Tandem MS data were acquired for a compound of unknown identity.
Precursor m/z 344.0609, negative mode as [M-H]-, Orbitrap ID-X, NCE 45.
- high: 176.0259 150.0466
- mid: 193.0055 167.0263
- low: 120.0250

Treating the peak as [M-H]- leaves a neutral of 344.0609 + 1.0073 = 345.0682 Da.
Accurate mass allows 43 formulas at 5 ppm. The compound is C17H13ClFN3O2 (+0.4 ppm, 12 rings plus double bonds).
Top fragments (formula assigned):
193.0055 C10H6ClO2-, loss of C7H6FN3
150.0466 C7H5FN3-, loss of C10H7ClO2
Portions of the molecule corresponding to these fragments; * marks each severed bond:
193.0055 *C(=O)C1CCOc2ccc(Cl)cc21
150.0466 *Nc1n[nH]c2ccc(F)cc12
The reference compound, O=C(Nc1n[nH]c2ccc(F)cc12)C1CCOc2ccc(Cl)cc21, has the formula C17H13ClFN3O2.
